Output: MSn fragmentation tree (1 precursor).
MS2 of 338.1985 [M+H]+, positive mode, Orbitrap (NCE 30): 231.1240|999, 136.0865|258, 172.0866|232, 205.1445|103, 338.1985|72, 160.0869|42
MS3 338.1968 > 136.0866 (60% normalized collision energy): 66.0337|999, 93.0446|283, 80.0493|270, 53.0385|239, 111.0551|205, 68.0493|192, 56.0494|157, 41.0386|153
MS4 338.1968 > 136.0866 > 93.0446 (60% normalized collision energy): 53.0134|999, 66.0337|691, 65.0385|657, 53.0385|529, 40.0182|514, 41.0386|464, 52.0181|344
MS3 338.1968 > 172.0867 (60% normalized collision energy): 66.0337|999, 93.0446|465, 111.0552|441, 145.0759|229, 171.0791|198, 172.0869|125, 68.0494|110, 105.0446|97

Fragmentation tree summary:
C19H24N5O+ -(C12H14N2O)-> C7H10N3+ -(C2H5N)-> C5H5N2+
C19H24N5O+ -(C9H14N2O)-> C10H10N3+
Candidate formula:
C19H23N5O
Elucidated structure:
Cc1ccnc(N2CC3CN(C(=O)Nc4ccccc4C)CC3C2)n1
